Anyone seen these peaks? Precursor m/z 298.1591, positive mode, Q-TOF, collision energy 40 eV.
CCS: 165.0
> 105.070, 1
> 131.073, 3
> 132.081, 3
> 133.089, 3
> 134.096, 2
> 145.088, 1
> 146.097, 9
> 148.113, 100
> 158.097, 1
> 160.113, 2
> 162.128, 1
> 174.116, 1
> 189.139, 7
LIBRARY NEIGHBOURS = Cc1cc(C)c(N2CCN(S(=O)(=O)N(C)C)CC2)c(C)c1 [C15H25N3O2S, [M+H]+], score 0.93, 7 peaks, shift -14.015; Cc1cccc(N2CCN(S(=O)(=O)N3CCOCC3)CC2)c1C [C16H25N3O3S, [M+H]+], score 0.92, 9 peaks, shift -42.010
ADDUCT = [M+H]+
NEUTRAL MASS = 297.1511
FORMULA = C14H23N3O2S
PRECURSOR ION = C14H24N3O2S+
FRAGMENTS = 189.139 C12H17N2+, 148.113 C10H14N+, 146.097 C10H12N+
SMILES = Cc1ccc(N2CCN(S(=O)(=O)N(C)C)CC2)c(C)c1
